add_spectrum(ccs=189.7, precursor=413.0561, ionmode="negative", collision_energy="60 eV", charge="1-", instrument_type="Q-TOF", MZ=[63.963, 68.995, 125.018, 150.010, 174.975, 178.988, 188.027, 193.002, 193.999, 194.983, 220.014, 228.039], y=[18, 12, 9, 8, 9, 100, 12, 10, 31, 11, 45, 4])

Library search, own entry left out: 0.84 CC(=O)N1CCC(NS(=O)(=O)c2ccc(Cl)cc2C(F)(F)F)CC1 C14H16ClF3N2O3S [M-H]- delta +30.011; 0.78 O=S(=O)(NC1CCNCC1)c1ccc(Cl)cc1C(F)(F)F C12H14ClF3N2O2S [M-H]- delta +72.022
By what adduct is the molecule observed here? [M-H]-
Possible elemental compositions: C22H14F3O3P (+0.3 ppm), C15H18ClF3N2O4S (+1.4 ppm), C10H14Cl2F2N10O2 (-3.0 ppm), C15H16Cl2N6O4 (+5.7 ppm), C14H16F2O12 (+5.8 ppm); 283 CHNOPSFCl formulas within 10 ppm
What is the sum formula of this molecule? C15H18ClF3N2O4S
Major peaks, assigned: 178.988 C7H3ClF3-; 68.995 CF3-; 63.963 O2S-
From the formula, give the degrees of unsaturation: 6
Resolved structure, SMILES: CCOC(=O)N1CCC(NS(=O)(=O)c2ccc(Cl)cc2C(F)(F)F)CC1
